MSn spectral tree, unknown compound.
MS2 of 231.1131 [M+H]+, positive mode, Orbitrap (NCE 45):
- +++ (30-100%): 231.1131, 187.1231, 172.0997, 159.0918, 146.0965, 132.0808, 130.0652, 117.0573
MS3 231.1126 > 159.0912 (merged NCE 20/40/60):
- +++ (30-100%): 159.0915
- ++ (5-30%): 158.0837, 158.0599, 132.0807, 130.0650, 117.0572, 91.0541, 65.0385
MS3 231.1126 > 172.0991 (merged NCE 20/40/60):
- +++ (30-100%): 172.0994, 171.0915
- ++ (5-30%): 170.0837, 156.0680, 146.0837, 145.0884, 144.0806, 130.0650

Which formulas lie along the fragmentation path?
C13H15N2O2+ -(C3H4O2)-> C10H11N2+
C13H15N2O2+ -(C2H3O2)-> C11H12N2+
1. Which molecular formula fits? C13H14N2O2
2. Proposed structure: c1(-n2ncc(C(=O)O)c2CC)ccc(C)cc1
